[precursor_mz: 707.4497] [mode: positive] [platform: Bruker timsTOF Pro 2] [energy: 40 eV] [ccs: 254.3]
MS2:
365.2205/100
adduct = [2M+Na]+
neutral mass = 342.2307
formula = C21H30N2O2
